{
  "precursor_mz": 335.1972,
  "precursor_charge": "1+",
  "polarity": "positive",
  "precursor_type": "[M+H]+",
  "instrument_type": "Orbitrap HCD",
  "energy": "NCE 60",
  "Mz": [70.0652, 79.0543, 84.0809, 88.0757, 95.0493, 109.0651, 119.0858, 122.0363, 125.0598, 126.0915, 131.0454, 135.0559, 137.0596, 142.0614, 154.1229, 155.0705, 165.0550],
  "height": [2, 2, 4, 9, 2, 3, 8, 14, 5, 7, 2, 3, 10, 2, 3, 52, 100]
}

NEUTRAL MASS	334.1893
FORMULA	C18H26N2O4
SMILES	COc1cc(OC)cc(C(=O)NCC2(N3CCOCC3)CCC2)c1
